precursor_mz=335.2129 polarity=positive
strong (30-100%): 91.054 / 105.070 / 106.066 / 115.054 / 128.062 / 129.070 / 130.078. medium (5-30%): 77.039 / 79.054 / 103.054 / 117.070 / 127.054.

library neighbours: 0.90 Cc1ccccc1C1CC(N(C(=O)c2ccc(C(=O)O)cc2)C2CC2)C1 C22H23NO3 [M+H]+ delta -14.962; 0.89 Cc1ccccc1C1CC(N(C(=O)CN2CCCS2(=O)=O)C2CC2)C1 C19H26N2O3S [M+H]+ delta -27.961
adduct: [M+H]+
formula: C22H26N2O
smiles: Cc1ccccc1C1CC(N(Cc2ccc(C(N)=O)cc2)C2CC2)C1
name: 4-({cyclopropyl[3-(2-methylphenyl)cyclobutyl]amino}methyl)benzamide
instrument: Bruker timsTOF Pro 2
collision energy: 60 eV
